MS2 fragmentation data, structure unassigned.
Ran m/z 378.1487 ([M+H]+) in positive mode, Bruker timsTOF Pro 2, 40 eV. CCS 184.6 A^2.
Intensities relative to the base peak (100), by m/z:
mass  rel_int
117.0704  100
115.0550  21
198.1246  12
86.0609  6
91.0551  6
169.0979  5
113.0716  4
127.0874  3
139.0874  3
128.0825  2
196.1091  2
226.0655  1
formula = C18H23N3O4S
smiles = CC(C)c1nnc(C2CN(S(=O)(=O)C3Cc4ccccc4C3)CCO2)o1
